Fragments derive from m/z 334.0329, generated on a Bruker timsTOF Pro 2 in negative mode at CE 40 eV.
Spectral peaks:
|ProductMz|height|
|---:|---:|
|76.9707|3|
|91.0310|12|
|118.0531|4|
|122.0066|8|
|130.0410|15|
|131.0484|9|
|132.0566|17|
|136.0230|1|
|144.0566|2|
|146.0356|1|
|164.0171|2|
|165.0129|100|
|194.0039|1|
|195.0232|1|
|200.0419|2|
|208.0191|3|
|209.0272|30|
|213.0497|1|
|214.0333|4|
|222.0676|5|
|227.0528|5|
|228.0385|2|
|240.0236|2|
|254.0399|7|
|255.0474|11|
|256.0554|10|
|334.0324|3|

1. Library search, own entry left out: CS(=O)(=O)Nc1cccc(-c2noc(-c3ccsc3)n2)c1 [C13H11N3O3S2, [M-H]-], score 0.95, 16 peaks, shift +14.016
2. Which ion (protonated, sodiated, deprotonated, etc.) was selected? [M-H]-
3. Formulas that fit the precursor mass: C14H13N3O3S2 (+1.0 ppm), C13H18ClNO3S2 (-4.4 ppm), C18H9NO6 (-8.4 ppm), C13H12ClF2NO5 (+8.9 ppm); 95 CHNOPSFCl formulas within 10 ppm
4. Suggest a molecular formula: C14H13N3O3S2
5. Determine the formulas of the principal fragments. 256.0554 C13H10N3OS-; 255.0474 C13H9N3OS-; 165.0129 C7H5N2OS-; 132.0566 C7H6N3-; 130.0410 C7H4N3-
6. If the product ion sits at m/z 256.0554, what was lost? CH2O2S
7. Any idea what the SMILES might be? Cc1cscc1-c1nc(-c2cccc(NS(C)(=O)=O)c2)no1
8. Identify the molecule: N-{3-[5-(4-methylthiophen-3-yl)-1,2,4-oxadiazol-3-yl]phenyl}methanesulfonamide
